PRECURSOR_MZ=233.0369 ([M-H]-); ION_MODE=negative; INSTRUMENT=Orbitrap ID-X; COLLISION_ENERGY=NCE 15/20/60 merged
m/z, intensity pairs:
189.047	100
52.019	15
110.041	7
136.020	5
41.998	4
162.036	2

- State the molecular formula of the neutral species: C11H7FN2O3
- Connectivity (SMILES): O=C(O)c1ccc(=O)n(-c2ccc(F)cc2)n1
